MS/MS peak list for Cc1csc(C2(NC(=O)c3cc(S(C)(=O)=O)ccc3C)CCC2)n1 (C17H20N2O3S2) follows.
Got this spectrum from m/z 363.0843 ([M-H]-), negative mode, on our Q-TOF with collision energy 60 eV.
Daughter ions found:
63.9622=10; 78.9860=100; 98.0074=26; 130.0298=10; 146.0246=32; 154.0095=8; 157.0538=89; 168.0251=12; 173.0484=12; 222.0801=6; 236.0402=12; 240.0369=19.
